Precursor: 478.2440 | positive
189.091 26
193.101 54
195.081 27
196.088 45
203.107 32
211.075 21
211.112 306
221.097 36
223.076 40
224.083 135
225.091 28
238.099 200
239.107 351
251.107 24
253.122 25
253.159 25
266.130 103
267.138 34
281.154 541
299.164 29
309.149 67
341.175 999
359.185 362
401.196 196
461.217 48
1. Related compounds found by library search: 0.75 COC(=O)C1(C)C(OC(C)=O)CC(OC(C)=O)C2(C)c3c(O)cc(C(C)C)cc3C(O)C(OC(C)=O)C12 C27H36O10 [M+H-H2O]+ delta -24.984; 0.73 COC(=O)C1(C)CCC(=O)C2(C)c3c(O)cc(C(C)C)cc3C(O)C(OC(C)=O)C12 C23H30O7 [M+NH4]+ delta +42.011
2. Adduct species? [M+NH4]+
3. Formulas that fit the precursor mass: C25H32O8 (+1.0 ppm), C27H29FN4S (+1.0 ppm), C18H29F5N4O4 (-1.6 ppm), C15H33FN6O7S (-3.0 ppm), C13H27F3N10O5 (-3.5 ppm); 95 CHNOPSFCl formulas within 5 ppm
4. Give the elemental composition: C25H32O8
5. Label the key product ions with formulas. 359.185 C21H27O5+, 341.175 C21H25O4+, 281.154 C19H21O2+, 239.107 C16H15O2+, 211.112 C15H15O+
6. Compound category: Diterpenoids
7. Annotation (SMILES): C1(OC(C)=O)C(=O)c2cc(C(C)C)cc(O)c2C2(C)C(OC(C)=O)CCC(C)(C(=O)OC)C12
8. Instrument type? Orbitrap ID-X, MSn scans merged into one pseudo-MS2
9. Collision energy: merged NCE 15/20/40/60
